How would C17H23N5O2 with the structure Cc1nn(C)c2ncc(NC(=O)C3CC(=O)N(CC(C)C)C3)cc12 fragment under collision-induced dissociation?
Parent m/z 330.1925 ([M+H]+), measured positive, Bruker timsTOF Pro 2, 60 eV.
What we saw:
**MAJOR, above 30% of base peak** 217.1095 [C11H13N4O+]	163.0988 [C8H11N4+]	189.0780 [C9H9N4O+]	162.0904
**MODERATE, 5-30%** 161.0822 [C8H9N4+]	148.0750 [C9H10NO+]	122.0717	134.0718 [C7H8N3+]	146.0719 [C8H8N3+]	189.1143 [C10H13N4+]	164.0828	93.0452 [C5H5N2+]	147.0785	199.0990 [C11H11N4+]	86.0966 [C5H12N+]	84.0449 [C4H6NO+]	147.0666 [C7H7N4+]	135.0795	148.0511	176.0827
CCS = 186.3
